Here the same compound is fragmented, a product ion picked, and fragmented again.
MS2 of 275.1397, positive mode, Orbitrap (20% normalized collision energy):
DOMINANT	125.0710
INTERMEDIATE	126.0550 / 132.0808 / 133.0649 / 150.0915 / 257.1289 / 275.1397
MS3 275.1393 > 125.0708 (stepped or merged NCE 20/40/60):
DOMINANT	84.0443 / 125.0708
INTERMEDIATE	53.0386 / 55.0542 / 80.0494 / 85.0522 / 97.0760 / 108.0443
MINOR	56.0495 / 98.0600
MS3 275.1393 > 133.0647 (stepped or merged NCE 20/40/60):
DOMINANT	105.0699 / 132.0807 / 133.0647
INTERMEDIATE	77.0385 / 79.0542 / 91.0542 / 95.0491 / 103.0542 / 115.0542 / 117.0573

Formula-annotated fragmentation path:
C15H19N2O3+ -(C9H10O2)-> C6H9N2O+
C15H19N2O3+ -(C6H10N2O2)-> C9H9O+
ADDUCT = [M+H]+
FORMULA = C15H18N2O3
SMILES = C1CC(CC(=O)NC2(c3ccccc3)COC2)C(=O)N1
